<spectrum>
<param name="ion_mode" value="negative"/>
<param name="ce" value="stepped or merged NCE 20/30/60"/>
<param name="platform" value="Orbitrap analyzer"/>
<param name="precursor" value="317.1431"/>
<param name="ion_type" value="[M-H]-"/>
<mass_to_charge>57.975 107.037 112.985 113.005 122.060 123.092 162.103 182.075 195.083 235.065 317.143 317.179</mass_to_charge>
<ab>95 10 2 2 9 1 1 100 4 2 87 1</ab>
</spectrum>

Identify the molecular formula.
C16H22N4OS
Q: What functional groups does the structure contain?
methoxy; aniline nitrogen; benzene ring
Putative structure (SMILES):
COc1cccc(NCc2n[nH]c(=S)n2C2CCCCC2)c1
